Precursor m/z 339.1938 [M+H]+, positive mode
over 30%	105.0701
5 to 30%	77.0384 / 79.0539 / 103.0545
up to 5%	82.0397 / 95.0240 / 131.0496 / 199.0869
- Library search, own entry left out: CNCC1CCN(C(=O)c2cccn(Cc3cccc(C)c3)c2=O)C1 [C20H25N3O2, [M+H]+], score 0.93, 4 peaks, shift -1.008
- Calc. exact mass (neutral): 338.1855
- Which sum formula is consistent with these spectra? C18H22N6O
- What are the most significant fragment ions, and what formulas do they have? 105.0701 C8H9+; 103.0545 C8H7+; 79.0539 C6H7+
- Annotated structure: CC(C)n1ncnc1CNC(=O)c1ccn(CCc2ccccc2)n1
- Instrument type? Bruker timsTOF Pro 2
- Energy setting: 60 eV
- Collision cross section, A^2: 186.2
